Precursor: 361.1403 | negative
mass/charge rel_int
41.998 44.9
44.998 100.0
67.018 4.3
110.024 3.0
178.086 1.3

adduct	[M+HCOO]-
candidate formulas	C17H20N2O4 (-0.7 ppm), C17H26ClFS (-2.2 ppm), C17H23ClF2O (+4.9 ppm); 23 CHNOPSFCl formulas within 5 ppm
formula	C17H20N2O4
precursor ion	C18H21N2O6-
fragments	110.024 C5H4NO2-, 67.018 C4H3O-, 41.998 CNO-
diagnostic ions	41.998 = cyanate
smiles	CCCOc1cccc(C(=O)NCCNC(=O)c2ccco2)c1
instrument	Orbitrap ID-X
collision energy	NCE 60
